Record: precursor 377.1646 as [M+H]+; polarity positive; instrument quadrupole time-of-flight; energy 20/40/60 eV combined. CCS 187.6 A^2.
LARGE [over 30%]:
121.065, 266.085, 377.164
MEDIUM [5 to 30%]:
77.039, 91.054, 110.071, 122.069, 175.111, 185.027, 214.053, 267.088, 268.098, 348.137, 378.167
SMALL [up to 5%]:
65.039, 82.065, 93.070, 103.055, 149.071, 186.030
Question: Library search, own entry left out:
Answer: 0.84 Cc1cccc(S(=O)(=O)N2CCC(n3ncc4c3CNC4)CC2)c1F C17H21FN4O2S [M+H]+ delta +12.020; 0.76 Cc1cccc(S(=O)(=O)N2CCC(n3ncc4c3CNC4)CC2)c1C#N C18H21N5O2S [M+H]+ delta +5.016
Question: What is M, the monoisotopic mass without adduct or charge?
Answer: 376.1569
Question: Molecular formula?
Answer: C18H24N4O3S
Question: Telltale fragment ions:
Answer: 77.039 = phenyl
Question: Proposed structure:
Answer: c1ccc(OCC)cc1S(=O)(=O)N1CCC(n2ncc3c2CNC3)CC1
Question: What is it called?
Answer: 1-(3-ethoxybenzenesulfonyl)-4-{1H,4H,5H,6H-pyrrolo[3,4-c]pyrazol-1-yl}piperidine
